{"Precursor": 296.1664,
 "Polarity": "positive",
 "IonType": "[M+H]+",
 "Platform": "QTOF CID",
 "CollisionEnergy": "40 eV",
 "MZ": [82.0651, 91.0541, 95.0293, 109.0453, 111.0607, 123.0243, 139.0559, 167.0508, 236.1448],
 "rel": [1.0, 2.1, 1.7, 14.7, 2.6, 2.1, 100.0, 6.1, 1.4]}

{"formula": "C16H22FNO3", "smiles": "CCOC1CCN(C(C(=O)OC)c2ccc(F)cc2)CC1"}
